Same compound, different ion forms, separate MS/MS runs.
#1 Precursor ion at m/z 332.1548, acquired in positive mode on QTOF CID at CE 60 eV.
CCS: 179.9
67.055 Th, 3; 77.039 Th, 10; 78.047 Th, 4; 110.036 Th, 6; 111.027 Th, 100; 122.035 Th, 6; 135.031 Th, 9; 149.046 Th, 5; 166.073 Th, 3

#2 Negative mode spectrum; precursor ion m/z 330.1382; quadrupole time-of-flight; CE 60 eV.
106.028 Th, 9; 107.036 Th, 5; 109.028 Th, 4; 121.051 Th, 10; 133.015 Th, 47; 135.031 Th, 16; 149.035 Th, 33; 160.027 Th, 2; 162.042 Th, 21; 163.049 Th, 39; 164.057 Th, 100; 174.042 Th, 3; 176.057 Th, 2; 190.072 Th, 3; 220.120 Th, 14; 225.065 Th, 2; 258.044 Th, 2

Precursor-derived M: 331.1475 from 332.1548 as [M+H]+, 331.1455 from 330.1382 as [M-H]-.
So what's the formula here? C16H21N5OS
Fragmentation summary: from the [M-H]- precursor, 164.057 C6H6N5O-, 163.049 C6H5N5O-, 162.042 C6H4N5O-, 135.031 C5H3N4O-, 133.015 C5HN4O-
Give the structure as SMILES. c1(=O)[nH]c(N(C)Cc2sccc2C)nc2c1cnn2C(C)(C)C
